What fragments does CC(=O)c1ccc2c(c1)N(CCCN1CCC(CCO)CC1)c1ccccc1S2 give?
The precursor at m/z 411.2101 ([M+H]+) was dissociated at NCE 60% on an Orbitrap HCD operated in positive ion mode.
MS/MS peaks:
strong (>30%): 142.123 [C8H16NO+] 170.154 [C10H20NO+]
medium (5-30%): 44.050 [C2H6N+] 70.065 [C4H8N+] 81.070 [C6H9+] 96.081 [C6H10N+] 112.112 [C7H14N+] 124.112 [C8H14N+] 222.091 [C15H12NO+] 254.063 [C15H12NOS+]
weak (<5%): 79.054 [C6H7+] 98.096 [C6H12N+] 128.107 [C7H14NO+] 212.053 [C13H10NS+] 239.076 [C15H13NS+]
